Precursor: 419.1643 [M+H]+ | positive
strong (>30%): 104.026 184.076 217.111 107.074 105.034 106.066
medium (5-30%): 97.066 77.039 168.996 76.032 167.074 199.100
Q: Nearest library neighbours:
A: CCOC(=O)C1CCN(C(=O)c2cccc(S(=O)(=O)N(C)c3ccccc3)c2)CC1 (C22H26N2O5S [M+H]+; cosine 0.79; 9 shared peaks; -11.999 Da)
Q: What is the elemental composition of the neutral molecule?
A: C21H26N2O5S
Q: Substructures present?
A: amide; methoxy; aniline nitrogen; sulfonamide; benzene ring
Q: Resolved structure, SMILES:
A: COCC(NC(=O)c1cccc(S(=O)(=O)N(C)c2ccccc2)c1)C1CCCO1
Q: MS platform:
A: Bruker timsTOF Pro 2
Q: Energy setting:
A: 60 eV
Q: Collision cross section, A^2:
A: 194.8
